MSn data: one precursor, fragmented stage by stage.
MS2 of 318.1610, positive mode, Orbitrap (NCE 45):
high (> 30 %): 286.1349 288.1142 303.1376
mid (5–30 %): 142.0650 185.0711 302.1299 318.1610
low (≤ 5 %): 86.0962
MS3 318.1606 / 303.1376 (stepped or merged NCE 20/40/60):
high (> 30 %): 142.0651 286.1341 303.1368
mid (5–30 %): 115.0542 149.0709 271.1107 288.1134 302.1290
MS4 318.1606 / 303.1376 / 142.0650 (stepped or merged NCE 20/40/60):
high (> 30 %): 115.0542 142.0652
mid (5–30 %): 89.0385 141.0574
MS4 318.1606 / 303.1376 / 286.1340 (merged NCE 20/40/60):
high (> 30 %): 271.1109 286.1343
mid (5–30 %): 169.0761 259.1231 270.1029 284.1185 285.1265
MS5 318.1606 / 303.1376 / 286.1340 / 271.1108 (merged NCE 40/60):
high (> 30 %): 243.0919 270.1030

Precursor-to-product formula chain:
C20H20N3O+, minus CH3 gives C19H17N3O+, minus HO gives C19H16N3+, minus CH3 gives C18H13N3+
Question: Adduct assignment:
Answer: [M+H]+
Question: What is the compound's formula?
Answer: C20H19N3O
Question: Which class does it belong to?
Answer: Organoheterocyclic compounds > Pyrroles > Substituted pyrroles
Question: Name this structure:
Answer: Obatoclax
Question: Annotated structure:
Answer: COc1cc(=C2C=c3ccccc3=N2)[nH]c1=Cc1[nH]c(C)cc1C
